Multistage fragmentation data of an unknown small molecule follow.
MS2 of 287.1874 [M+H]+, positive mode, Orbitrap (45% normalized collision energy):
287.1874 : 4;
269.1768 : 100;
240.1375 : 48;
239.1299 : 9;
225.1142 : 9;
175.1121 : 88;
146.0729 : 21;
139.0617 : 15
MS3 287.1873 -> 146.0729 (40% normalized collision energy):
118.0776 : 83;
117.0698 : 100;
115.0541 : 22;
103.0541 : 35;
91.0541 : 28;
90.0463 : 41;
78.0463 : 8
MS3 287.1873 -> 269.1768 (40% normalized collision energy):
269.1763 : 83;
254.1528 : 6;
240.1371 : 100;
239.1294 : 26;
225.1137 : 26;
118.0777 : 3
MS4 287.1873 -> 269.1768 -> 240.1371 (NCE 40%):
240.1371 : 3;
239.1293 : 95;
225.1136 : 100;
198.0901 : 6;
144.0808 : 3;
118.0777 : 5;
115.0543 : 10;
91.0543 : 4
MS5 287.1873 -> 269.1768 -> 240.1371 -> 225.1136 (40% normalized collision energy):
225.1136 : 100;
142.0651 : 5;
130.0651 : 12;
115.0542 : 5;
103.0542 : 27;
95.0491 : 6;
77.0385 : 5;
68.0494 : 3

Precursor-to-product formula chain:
C16H23N4O+ -(C6H13N4)-> C10H10O+
C16H23N4O+ -(H2O)-> C16H21N4+ -(C2H5)-> C14H16N4+ -(CH3)-> C13H13N4+
{"formula": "C16H22N4O", "smiles": "CCC(C)(C)c1ccc(C(=O)Nc2nc(C)n(C)n2)cc1"}
